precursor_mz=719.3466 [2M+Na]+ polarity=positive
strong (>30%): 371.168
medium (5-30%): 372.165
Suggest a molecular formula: C15H23F3N4O2. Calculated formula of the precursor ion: C30H46F6N8NaO4+. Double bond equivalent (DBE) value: 5. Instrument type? Bruker timsTOF Pro 2. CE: 40 eV. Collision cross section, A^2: 267.4.
